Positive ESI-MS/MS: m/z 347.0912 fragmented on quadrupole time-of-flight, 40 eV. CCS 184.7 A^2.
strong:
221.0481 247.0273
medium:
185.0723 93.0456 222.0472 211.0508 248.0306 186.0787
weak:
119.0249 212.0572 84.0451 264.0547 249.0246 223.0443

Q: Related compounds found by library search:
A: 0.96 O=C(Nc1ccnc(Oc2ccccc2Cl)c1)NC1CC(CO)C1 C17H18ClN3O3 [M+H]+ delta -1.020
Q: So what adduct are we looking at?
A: [M+H]+
Q: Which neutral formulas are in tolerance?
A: C16H15ClN4O3 (+1.9 ppm), C22H15FOS (+3.3 ppm), C14H19FN2O3S2 (+5.2 ppm), C17H10N6O3 (+7.2 ppm), C9H11F5N6O3 (+7.6 ppm); 109 CHNOPSFCl formulas within 10 ppm
Q: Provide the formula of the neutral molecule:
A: C16H15ClN4O3
Q: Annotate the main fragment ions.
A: 247.0273 C12H8ClN2O2+, 221.0481 C11H10ClN2O+, 211.0508 C12H7N2O2+, 119.0249 C6H3N2O+, 93.0456 C5H5N2+
Q: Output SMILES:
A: Clc1ccccc1Oc1cc(NC(=O)NC2CNC(=O)C2)ccn1
Q: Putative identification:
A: 1-[2-(2-chlorophenoxy)pyridin-4-yl]-3-(5-oxopyrrolidin-3-yl)urea
